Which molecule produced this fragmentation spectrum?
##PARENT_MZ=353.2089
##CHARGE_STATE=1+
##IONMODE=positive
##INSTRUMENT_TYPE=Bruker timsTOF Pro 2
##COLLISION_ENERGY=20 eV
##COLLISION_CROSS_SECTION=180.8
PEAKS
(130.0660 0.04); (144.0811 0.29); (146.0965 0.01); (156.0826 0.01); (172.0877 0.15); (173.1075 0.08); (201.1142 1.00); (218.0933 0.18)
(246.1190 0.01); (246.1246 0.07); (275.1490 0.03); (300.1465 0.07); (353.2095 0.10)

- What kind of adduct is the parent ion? [M+H]+
- What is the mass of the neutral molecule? 352.2012
- Give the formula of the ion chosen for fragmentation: C19H25N6O+
- Can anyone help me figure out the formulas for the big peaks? 201.1142 C11H13N4+; 173.1075 C11H13N2+; 172.0877 C10H10N3+; 144.0811 C10H10N+; 130.0660 C9H8N+
- m/z 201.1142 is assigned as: C11H13N4+
- How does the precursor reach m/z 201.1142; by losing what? C8H12N2O
- Give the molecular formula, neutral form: C19H24N6O
- Equivalents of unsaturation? 11
- Functional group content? secondary amine, benzene ring, pyrazole
- Any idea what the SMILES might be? CC(NCC1CCCOC1c1cn[nH]c1)c1ccccc1-n1ccnn1
